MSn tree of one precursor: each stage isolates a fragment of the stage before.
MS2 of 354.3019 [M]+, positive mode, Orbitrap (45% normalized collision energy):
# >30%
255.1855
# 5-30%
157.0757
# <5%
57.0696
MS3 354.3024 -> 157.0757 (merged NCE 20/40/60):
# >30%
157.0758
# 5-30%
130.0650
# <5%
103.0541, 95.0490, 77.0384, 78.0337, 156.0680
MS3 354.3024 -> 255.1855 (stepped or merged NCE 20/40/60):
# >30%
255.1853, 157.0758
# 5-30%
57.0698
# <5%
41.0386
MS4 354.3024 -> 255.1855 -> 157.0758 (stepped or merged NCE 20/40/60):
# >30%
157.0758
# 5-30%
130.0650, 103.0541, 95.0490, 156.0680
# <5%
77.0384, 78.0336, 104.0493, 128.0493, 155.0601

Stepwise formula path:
C24H38N2+ -(C14H29)-> C10H9N2+
C24H38N2+ -(C7H15)-> C17H23N2+ -(C7H14)-> C10H9N2+
What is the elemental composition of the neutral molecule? C24H38N2+
Structure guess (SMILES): CCCCCCC[n+]1ccc(-c2cc[n+](CCCCCCC)cc2)cc1
Best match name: 1,1'-diheptyl-4,4'-bipyridinium
